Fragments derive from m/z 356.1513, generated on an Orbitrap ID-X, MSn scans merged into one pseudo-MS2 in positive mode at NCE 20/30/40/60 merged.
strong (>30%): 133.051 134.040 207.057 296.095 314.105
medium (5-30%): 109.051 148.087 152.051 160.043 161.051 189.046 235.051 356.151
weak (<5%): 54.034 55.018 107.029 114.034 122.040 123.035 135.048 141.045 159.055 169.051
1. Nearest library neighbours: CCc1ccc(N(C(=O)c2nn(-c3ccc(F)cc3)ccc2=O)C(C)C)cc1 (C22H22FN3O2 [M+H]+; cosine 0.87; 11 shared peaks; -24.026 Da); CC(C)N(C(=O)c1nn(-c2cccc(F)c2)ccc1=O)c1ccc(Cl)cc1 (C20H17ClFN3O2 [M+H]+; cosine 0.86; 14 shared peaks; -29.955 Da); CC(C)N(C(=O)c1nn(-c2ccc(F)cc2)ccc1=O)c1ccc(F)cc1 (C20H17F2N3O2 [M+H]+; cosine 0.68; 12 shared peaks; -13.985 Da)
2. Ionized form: [M+H]+
3. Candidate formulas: C18H26FNOS2 (+0.1 ppm), C11H26N5O4PS (-0.8 ppm), C18H18FN5O2 (-1.2 ppm), C12H26ClN5O3S (-1.3 ppm); 30 CHNOPSFCl formulas within 5 ppm
4. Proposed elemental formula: C18H18FN5O2
5. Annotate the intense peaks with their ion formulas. 314.105 C15H13FN5O2+, 296.095 C15H11FN5O+, 189.046 C10H6FN2O+, 161.051 C9H6FN2+, 160.043 C9H5FN2+
6. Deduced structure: CC(C)N(C(=O)c1nn(-c2ccc(F)cc2)ccc1=O)c1cnn(C)c1
